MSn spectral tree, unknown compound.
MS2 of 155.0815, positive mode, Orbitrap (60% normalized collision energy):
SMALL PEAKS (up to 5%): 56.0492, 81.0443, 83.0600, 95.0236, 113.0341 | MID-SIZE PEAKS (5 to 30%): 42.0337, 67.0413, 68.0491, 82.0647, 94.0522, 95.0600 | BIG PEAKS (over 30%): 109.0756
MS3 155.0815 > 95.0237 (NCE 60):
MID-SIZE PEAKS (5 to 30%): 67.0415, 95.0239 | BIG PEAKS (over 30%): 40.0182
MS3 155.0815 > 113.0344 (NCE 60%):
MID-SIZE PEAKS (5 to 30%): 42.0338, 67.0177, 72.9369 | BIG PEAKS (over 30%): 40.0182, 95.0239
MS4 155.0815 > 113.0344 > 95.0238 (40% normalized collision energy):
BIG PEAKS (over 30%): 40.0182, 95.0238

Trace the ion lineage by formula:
C7H11N2O2+ -(C3H8O)-> C4H3N2O+
C7H11N2O2+ -(C3H6)-> C4H5N2O2+ -(H2O)-> C4H3N2O+
1. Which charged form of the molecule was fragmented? [M+H]+
2. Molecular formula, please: C7H10N2O2
3. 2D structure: CC(C(=O)O)c1ccnn1C
